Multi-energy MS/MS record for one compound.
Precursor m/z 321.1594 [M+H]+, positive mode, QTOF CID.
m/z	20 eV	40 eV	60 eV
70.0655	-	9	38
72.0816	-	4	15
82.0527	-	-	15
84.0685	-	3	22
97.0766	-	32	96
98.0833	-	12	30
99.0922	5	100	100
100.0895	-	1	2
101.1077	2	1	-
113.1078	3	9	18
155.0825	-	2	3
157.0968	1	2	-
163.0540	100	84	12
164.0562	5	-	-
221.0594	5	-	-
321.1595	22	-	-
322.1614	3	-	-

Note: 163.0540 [C5H11N2O2S+] is the top peak at low CE, replaced by 99.0922 [C5H11N2+] once the energy is high.
- Peak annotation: 163.0540 C5H11N2O2S+; 113.1078 C6H13N2+; 99.0922 C5H11N2+; 97.0766 C5H9N2+; 84.0685 C4H8N2+; 82.0527 C4H6N2+; 72.0816 C4H10N+; 70.0655 C4H8N+
- Which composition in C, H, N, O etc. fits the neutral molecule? C12H24N4O4S
- Annotated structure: CC(C(=O)O)N1CCN(S(=O)(=O)N2CCN(C)CC2)CC1
